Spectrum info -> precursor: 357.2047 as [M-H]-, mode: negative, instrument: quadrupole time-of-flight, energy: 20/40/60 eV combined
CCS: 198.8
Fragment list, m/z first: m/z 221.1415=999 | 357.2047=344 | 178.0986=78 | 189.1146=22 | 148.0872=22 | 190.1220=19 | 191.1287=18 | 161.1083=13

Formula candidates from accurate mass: C18H26N6O2 (+0.7 ppm), C13H29F3N6S (-1.9 ppm), C13H26F4N6O (+4.3 ppm), C15H32F2N2O3S (+5.0 ppm); 41 CHNOPSFCl formulas within 10 ppm
Which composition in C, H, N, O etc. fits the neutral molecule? C18H26N6O2
Molecular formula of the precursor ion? C18H25N6O2-
Assign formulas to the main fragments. 221.1415 C11H17N4O-, 178.0986 C9H12N3O-
Give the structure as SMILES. CCn1cc(CC(=O)N2CC(c3nc(COC)n[nH]3)C(C3CC3)C2)cn1
